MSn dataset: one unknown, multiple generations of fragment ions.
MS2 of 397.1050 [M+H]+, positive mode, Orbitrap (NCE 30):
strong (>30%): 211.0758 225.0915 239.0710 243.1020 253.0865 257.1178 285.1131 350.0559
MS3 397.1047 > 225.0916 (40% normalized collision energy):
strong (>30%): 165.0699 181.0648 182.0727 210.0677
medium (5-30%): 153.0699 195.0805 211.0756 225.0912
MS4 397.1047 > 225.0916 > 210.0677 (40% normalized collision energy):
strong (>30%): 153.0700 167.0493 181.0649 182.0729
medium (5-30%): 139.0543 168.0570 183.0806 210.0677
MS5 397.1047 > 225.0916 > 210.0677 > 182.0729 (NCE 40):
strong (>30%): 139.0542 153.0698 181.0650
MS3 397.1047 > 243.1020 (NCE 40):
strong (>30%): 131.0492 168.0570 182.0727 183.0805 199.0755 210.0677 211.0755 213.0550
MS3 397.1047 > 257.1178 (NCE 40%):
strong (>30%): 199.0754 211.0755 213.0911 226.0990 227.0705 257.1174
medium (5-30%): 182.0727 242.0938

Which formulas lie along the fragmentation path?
C18H22O8P+ -(C2H5O5P)-> C16H17O3+
Formula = C18H21O8P
Class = Stilbenes
Smiles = COc1ccc(C=Cc2cc(OC)c(OC)c(OC)c2)cc1OP(=O)(O)O
Name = Fosbretabulin
